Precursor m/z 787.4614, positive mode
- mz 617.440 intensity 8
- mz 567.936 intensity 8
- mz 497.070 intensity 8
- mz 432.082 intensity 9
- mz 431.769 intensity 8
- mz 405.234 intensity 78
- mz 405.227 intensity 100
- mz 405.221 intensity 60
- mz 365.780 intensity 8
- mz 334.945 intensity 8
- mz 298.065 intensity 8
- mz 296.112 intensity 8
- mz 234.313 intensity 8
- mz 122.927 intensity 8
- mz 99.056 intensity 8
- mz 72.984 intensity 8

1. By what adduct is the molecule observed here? [2M+Na]+
2. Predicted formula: C22H30N4O2
3. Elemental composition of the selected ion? C44H60N8NaO4+
4. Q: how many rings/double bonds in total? 10
5. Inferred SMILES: CCn1cc(C2OCCC2C(=O)N2CCN(C(C)C)c3ccccc3C2)cn1
6. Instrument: Bruker timsTOF Pro 2
7. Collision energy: 40 eV
8. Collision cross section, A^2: 282.7
